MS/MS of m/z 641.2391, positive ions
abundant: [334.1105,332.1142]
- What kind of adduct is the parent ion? [2M+Na]+
- Formula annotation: C15H20ClN3O2
- Double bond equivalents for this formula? 7
- Which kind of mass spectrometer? Bruker timsTOF Pro 2
- Energy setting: 20 eV
- Collision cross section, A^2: 257.5
